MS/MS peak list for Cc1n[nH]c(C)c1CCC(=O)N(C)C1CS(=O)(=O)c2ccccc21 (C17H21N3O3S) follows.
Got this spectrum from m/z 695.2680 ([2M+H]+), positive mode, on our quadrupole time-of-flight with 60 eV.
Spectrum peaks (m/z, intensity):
198.0591 8
182.1291 3
151.0873 16
109.0768 100
CCS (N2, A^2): 244.9
